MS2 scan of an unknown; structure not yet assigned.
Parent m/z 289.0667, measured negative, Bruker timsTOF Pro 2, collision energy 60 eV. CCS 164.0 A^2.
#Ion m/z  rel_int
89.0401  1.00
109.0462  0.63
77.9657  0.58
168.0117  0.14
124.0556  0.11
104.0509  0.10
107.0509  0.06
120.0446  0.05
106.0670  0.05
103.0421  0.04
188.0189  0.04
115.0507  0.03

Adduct [M-H]- -> M = 289.0667 + 1.0073 = 290.0740 Da
Taking C11H15FN2O4S from the 58 candidates at 10 ppm (+1.1 ppm error, RDBE 5).
Formulas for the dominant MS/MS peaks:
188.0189 C7H7FNO2S-, loss of C4H7NO2
168.0117 C7H6NO2S-, loss of C4H8FNO2
109.0462 C7H6F-, loss of C4H8N2O4S
89.0401 C7H5-, loss of C4H9FN2O4S
77.9657 NO2S-, loss of C11H14FNO2
We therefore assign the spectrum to Cc1ccc(S(=O)(=O)NCC(=O)NCCO)c(F)c1, a compound of formula C11H15FN2O4S.
